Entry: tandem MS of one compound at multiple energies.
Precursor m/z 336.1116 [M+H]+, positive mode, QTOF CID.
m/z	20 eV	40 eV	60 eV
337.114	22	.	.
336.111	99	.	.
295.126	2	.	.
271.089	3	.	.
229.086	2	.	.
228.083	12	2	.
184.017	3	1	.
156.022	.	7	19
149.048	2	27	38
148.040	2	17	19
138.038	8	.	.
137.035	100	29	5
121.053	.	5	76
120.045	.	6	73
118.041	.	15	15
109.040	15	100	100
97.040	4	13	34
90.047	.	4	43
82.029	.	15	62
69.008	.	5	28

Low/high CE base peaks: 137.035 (C6H5N2O2+) / 109.040 (C5H5N2O+).
1. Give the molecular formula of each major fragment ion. 156.022 C7H7ClNO+, 148.040 C8H6NO2+, 137.035 C6H5N2O2+, 120.045 C7H6NO+, 109.040 C5H5N2O+, 97.040 C4H5N2O+
2. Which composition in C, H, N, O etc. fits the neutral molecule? C16H18ClN3O3
3. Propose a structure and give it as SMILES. c1(OCC(C)C)ccc(NC(=O)Cn2cccnc2=O)cc1Cl
4. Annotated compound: N-[3-chloro-4-(2-methylpropoxy)phenyl]-2-(2-oxo-1,2-dihydropyrimidin-1-yl)acetamide
